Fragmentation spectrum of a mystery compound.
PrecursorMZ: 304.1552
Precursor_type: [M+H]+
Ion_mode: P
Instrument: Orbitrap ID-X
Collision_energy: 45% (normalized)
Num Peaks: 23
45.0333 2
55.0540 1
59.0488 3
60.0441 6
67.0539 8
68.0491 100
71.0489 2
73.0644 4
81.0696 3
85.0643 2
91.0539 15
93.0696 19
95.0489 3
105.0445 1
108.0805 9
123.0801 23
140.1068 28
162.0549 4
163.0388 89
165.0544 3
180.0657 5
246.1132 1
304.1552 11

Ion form [M+H]+; neutral M computed as 304.1552 - 1.0073 = 303.1479.
Of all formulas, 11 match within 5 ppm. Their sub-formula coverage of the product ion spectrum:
C10H21N7O2S +0.6 ppm, 99%
C14H22FNO5 -0.9 ppm, 69%
C18H17N5 -1.6 ppm, 47%
C17H21NO4 +2.9 ppm, 100%
C15H23F2NOS +3.6 ppm, 98%
Formula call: C17H21NO4 | +2.9 ppm | RDBE 8
Fragment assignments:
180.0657 C9H10NO3+, loss of C8H12O
163.0388 C9H7O3+, loss of C8H15NO
140.1068 C8H14NO+, loss of C9H8O3
123.0801 C8H11O+, loss of C9H11NO3
108.0805 C7H10N+, loss of C10H12O4
93.0696 C7H9+, loss of C10H13NO4
91.0539 C7H7+, loss of C10H15NO4
68.0491 C4H6N+, loss of C13H16O4
67.0539 C5H7+, loss of C12H15NO4
Substructures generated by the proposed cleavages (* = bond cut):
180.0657 *N(*)C(=O)c1ccc(C(=O)OC)cc1
163.0388 *C(=O)c1ccc(C(=O)OC)cc1
140.1068 *N1C2CCC1CC(OC)C2
123.0801 *C1CCC(*)CC(OC)C1
Candidate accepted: COC(=O)c1ccc(C(=O)N2C3CCC2CC(OC)C3)cc1, C17H21NO4.
